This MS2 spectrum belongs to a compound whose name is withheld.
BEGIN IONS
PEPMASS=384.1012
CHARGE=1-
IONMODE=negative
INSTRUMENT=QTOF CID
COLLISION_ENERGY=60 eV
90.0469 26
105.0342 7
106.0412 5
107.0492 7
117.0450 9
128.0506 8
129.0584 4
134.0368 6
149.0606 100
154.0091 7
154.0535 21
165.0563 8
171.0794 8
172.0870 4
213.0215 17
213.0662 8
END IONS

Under [M-H]-, neutral M equals 384.1012 + 1.0073 = 385.1085 Da.
Formula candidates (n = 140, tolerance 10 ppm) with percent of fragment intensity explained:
C16H17F2N3O6 -0.2 ppm, 100%
C12H13F6N7O -0.3 ppm, 100%
C19H19N3O4S -3.0 ppm, 100%
Equally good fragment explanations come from C19H19N3O4S and C16H17F2N3O6. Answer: C19H19N3O4S, with -3.0 ppm error and RDBE 12.
Working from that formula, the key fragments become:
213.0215 C9H9O4S-, loss of C10H9N3
172.0870 C10H10N3-, loss of C9H8O4S
149.0606 C9H9O2-, loss of C10H9N3O2S
128.0506 C9H6N-, loss of C10H12N2O4S
107.0492 C7H7O-, loss of C12H11N3O3S
105.0342 C7H5O-, loss of C12H13N3O3S
90.0469 C7H6-, loss of C12H12N3O4S
Identified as COC(=O)Cc1ccc(S(=O)(=O)Nc2cc(C)nn2-c2ccccc2)cc1 (molecular formula C19H19N3O4S).
